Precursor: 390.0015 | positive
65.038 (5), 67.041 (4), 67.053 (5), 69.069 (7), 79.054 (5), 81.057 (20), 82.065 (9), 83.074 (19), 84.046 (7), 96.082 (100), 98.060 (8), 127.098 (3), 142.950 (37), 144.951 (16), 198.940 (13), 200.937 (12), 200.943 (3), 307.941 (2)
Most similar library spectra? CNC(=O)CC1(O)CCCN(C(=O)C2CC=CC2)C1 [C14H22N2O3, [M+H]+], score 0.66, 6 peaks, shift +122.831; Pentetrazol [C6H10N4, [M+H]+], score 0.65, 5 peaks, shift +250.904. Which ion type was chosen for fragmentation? [M+H]+. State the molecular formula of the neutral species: C14H16BrNO5S. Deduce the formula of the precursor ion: C14H17BrNO5S+. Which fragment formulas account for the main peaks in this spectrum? 198.940 C7H4BrO2+, 98.060 C5H8NO+, 96.082 C6H10N+, 84.046 C4H6NO+, 83.074 C5H9N+, 82.065 C5H8N+, 81.057 C5H7N+, 69.069 C5H9+. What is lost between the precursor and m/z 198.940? C7H13NO3S. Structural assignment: O=C(O)c1cc(Br)cc(S(=O)(=O)N2CCOC3(CCC3)C2)c1. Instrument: Bruker timsTOF Pro 2. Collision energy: 60 eV. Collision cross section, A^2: 176.9.
